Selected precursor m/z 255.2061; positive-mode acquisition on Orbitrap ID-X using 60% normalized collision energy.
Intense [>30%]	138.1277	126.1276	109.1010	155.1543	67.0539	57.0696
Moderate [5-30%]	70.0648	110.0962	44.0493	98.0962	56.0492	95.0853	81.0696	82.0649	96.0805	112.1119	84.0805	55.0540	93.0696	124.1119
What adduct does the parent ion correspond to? [M+H]+
Candidate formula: C14H26N2O2
Structural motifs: secondary amine; carbamate; piperidine
Connectivity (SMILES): CC(C)(C)OC(=O)N1CCCC2(CCNCC2)C1
